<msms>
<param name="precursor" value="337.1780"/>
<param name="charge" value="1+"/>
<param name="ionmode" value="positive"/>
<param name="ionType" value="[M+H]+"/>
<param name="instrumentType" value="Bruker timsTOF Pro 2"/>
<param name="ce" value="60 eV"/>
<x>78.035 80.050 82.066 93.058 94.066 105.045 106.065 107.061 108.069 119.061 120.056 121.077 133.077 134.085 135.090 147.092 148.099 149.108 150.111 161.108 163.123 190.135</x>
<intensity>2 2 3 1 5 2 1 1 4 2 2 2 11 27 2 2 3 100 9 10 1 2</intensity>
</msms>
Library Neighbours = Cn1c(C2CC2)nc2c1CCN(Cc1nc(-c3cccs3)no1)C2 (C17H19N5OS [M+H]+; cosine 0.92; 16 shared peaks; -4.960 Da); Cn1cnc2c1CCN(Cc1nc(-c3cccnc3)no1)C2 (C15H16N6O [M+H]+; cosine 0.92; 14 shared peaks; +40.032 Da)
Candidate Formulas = C18H20N6O (+2.6 ppm), C15H24N6OS (-7.5 ppm), C9H23F3N6O4 (-7.6 ppm); 39 CHNOPSFCl formulas within 10 ppm
Formula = C18H20N6O
Smiles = C1CC1c1nc2c(n1C)CCN(Cc1nc(-c3ccccn3)no1)C2
